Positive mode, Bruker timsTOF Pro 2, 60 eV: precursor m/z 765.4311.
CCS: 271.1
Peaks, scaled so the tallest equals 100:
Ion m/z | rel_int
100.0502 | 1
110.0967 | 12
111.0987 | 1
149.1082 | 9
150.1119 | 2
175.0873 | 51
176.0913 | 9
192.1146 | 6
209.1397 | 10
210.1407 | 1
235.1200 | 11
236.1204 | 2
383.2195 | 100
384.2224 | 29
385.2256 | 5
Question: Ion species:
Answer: [2M+H]+
Question: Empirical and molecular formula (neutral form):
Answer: C20H26N6O2
Question: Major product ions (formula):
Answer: 383.2195 C20H27N6O2+, 235.1200 C11H15N4O2+, 209.1397 C10H17N4O+, 175.0873 C10H11N2O+, 110.0967 C7H12N+
Question: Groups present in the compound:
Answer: urea; pyridine; pyrrolidine
Question: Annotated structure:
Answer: Cn1c(C2C(C3CC3)CCN2C(=O)NCc2ccnc(C3CC3)c2)n[nH]c1=O
